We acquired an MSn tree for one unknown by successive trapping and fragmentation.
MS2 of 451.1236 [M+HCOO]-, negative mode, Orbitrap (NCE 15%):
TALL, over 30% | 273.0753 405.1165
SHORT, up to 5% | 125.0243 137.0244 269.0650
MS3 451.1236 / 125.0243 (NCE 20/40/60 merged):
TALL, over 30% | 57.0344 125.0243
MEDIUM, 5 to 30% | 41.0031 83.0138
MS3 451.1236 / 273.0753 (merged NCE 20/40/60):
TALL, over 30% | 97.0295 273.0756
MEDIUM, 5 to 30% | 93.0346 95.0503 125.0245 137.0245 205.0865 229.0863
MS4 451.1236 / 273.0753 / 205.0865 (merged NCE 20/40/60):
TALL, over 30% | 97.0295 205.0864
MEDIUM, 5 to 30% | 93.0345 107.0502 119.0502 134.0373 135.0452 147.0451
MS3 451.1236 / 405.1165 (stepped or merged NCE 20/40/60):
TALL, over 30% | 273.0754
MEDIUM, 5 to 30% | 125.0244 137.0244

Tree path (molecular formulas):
C21H23O11-, minus C15H18O8 gives C6H5O3-
C21H23O11-, minus C6H10O6 gives C15H13O5-, minus C3O2 gives C12H13O3-
C21H23O11-, minus CH2O2 gives C20H21O9-
Formula: C20H22O9
Smiles: OCC1OC(Oc2cc(O)c3c(c2)OC(c2ccc(O)cc2)C(O)C3)C(O)C1O
